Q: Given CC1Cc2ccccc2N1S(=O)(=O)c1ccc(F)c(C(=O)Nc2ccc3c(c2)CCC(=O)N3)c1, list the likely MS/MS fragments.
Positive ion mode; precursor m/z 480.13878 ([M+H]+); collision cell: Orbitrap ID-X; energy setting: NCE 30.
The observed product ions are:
peak 118.06462 I=0.157
peak 132.08032 I=0.878
peak 133.08815 I=1.000
